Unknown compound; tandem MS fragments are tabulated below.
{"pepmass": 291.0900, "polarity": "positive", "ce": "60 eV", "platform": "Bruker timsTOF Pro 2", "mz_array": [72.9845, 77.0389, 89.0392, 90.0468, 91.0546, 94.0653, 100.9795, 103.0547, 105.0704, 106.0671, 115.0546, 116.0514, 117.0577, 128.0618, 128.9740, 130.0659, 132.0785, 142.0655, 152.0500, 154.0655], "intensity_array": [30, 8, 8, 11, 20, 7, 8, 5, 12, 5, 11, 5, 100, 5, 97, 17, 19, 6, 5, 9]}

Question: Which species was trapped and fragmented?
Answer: [M+H]+
Question: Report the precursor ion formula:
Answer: C15H16ClN2O2+
Question: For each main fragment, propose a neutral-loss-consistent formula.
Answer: 130.0659 C9H8N+, 128.9740 C5H2ClO2+, 117.0577 C8H7N+, 115.0546 C9H7+, 105.0704 C8H9+, 91.0546 C7H7+, 90.0468 C7H6+, 72.9845 C3H2Cl+
Question: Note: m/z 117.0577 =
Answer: C8H7N+
Question: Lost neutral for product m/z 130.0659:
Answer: C6H8ClNO2
Question: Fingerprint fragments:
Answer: 91.0546 = benzyl/tropylium; 77.0389 = phenyl
Question: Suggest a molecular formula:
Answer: C15H15ClN2O2
Question: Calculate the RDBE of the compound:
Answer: 9
Question: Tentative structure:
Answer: CN1CCN(C(=O)c2ccc(Cl)o2)c2ccccc2C1
